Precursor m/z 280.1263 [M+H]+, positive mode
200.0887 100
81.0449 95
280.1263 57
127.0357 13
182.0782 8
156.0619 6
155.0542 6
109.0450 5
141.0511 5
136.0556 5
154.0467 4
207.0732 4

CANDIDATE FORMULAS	C11H16F3N3O2 (-1.6 ppm), C14H15F2N3O (+2.5 ppm), C8H17F4N3O3 (-5.7 ppm), C10H22N3O2PS (+7.1 ppm); 19 CHNOPSFCl formulas within 10 ppm
FORMULA	C14H15F2N3O
PRECURSOR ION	C14H16F2N3O+
FRAGMENTS	200.0887 C10H12F2NO+; 182.0782 C10H10F2N+; 156.0619 C8H8F2N+; 155.0542 C8H7F2N+; 141.0511 C8H7F2+; 127.0357 C7H5F2+; 109.0450 C7H6F+; 81.0449 C4H5N2+
RDBE	8
NAME	2-(2,4-difluorophenyl)-4-[(1H-imidazol-4-yl)methyl]morpholine
SMILES	Fc1ccc(C2CN(Cc3c[nH]cn3)CCO2)c(F)c1
INSTRUMENT	Bruker timsTOF Pro 2
COLLISION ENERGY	stepped 20/40/60 eV
CCS	161.1
